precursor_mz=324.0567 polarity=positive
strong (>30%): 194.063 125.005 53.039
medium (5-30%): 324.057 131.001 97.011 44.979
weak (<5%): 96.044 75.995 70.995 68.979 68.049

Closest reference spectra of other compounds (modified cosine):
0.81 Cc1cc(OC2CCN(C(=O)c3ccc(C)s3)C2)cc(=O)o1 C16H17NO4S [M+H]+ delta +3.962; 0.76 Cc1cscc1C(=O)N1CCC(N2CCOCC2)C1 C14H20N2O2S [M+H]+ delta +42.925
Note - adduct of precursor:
[M+H]+
Formulas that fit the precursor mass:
C14H14ClN3O2S (-0.3 ppm), C9H15Cl2N7S (+2.3 ppm), C8H15F2NO8S (+2.4 ppm), C8H9F3N7O2P (-4.1 ppm), C8H14F4N3O2PS (+4.3 ppm); 41 CHNOPSFCl formulas within 5 ppm
Anyone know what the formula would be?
C14H14ClN3O2S
Molecular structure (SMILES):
Cc1csc(C(=O)N2CCC(Oc3ncc(Cl)cn3)C2)c1
Instrument:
Orbitrap ID-X, MSn scans merged into one pseudo-MS2
Which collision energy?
merged NCE 20/30/40/60
